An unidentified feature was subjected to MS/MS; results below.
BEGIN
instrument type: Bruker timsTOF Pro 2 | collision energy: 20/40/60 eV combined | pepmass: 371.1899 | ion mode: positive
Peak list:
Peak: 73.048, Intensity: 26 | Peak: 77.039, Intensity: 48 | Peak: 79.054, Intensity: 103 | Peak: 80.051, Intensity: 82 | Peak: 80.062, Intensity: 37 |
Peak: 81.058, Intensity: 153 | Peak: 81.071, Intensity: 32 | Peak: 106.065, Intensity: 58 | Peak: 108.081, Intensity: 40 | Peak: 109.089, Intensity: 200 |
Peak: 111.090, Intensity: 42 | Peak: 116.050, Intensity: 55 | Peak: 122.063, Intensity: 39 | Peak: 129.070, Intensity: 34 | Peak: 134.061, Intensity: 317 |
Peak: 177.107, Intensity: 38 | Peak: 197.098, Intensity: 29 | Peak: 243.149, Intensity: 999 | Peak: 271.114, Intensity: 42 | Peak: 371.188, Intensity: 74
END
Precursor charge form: [M+H]+. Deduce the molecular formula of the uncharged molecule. C20H26N4OS. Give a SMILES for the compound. CN(Cc1nccs1)C1CC12CCN(Cc1cccc(C(N)=O)c1)CC2.
